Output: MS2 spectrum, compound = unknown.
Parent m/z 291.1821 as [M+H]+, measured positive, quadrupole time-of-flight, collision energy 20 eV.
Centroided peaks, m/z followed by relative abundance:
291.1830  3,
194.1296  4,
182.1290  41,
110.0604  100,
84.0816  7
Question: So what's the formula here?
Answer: C15H22N4O2
Question: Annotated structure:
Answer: Cc1nc(C)c(CNC2CCCC2Oc2cnn(C)c2)o1
